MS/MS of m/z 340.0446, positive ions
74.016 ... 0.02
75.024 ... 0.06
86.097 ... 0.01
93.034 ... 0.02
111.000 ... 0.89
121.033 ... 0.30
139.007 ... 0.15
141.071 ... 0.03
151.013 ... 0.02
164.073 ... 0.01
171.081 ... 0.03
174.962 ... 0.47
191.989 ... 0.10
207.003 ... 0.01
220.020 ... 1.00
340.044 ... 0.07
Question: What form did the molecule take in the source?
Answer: [M+H]+
Question: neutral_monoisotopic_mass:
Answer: 339.0366
Question: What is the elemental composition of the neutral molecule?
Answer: C12H18ClNO4S2
Question: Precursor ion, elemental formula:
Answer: C12H19ClNO4S2+
Question: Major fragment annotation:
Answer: 220.020 C8H11ClNO2S+, 174.962 C6H4ClO2S+, 111.000 C6H4Cl+
Question: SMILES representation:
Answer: CCN(C(C)CS(C)(=O)=O)S(=O)(=O)c1ccccc1Cl
Question: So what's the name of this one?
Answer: 2-chloro-N-ethyl-N-(1-methanesulfonylpropan-2-yl)benzene-1-sulfonamide
Question: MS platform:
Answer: Bruker timsTOF Pro 2
Question: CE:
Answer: 20/40/60 eV combined
Question: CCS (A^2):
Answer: 161.4
